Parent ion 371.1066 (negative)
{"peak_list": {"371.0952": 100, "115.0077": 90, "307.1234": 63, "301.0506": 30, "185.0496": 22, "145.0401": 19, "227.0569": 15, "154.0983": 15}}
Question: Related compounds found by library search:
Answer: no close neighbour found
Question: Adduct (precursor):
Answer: [M+Cl]-
Question: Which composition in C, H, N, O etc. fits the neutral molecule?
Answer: C14H20N6O2S
Question: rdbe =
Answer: 8
Question: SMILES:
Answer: n1ncn(-c2sc(C)c(C)c2C(=O)NCCN2CCOCC2)n1
Question: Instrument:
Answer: Orbitrap ID-X
Question: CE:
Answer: stepped or merged NCE 15/20/60
